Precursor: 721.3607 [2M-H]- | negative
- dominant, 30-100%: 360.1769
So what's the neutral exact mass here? 361.1824
Which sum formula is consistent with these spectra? C19H27N3O2S
Which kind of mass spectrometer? Bruker timsTOF Pro 2
Energy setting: 20 eV
Collision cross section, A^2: 255.1
